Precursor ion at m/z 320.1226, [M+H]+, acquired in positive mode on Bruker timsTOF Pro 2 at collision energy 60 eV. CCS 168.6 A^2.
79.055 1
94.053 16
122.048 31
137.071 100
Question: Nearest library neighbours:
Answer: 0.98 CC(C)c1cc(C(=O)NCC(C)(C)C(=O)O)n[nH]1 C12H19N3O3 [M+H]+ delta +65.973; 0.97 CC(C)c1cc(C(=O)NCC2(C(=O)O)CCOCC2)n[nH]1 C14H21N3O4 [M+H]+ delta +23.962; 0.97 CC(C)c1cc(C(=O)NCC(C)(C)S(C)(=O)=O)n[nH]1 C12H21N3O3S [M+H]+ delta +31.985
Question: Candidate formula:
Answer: C13H16F3N3O3
Question: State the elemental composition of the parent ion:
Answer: C13H17F3N3O3+
Question: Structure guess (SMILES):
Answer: CC(C)c1cc(C(=O)N2CC(C(=O)O)C(C(F)(F)F)C2)n[nH]1
Question: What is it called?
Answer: (3S,4S)-1-[5-(propan-2-yl)-1H-pyrazole-3-carbonyl]-4-(trifluoromethyl)pyrrolidine-3-carboxylic acid
